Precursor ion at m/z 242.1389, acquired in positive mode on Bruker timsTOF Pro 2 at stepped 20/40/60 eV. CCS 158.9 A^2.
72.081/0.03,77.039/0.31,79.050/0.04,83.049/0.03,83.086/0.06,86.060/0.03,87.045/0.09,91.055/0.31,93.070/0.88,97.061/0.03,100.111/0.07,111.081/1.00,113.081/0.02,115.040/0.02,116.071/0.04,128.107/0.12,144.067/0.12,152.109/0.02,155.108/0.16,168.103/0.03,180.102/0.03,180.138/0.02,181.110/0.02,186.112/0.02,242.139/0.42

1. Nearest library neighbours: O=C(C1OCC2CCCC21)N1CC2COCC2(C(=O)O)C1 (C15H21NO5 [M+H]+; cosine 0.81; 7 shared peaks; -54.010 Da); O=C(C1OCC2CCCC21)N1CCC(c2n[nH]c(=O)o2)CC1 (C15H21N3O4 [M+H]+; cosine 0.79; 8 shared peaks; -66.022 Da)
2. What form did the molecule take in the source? [M+H-H2O]+
3. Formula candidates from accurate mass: C12H21NO5 (+0.8 ppm), C13H25NS2 (-2.5 ppm), C13H22FNOS (+6.1 ppm); 6 CHNOPSFCl formulas within 10 ppm
4. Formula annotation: C12H21NO5
5. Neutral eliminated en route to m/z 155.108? C3H5NO2
6. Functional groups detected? carboxylic acid; amide
7. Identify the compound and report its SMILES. CC(C)CC(CNC(=O)C1COCCO1)C(=O)O
